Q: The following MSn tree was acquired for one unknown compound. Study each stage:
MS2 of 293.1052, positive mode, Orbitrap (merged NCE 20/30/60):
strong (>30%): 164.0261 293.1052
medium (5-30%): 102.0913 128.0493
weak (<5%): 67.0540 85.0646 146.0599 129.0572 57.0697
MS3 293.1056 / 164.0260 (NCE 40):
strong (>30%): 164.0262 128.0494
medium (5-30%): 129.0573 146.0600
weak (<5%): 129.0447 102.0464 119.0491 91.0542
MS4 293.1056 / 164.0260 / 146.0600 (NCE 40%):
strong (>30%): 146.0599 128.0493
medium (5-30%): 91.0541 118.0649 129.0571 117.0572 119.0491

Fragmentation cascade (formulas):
C15H18ClN2O2+, minus C6H11NO2 gives C9H7ClN+
1. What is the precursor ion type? [M+H]+
2. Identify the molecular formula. C15H17ClN2O2
3. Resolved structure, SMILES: c1(Cl)ccc2c(CC(=O)NCC3CCOC3)c[nH]c2c1
